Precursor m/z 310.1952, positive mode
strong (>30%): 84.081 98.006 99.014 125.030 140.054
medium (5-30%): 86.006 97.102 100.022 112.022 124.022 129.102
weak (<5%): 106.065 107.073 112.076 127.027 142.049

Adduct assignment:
[M+H]+
Which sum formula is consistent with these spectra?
C16H27N3OS
Can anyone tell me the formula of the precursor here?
C16H28N3OS+
Major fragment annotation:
140.054 C7H10NS+, 125.030 C6H7NS+, 124.022 C6H6NS+, 112.022 C5H6NS+, 84.081 C5H10N+
Deduced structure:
CCC(C)(NCC(=O)NC1CCCCC1C)c1nccs1
Assigned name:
N-(2-methylcyclohexyl)-2-{[2-(1,3-thiazol-2-yl)butan-2-yl]amino}acetamide
MS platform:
Bruker timsTOF Pro 2
CE:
60 eV
Collision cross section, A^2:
178.7
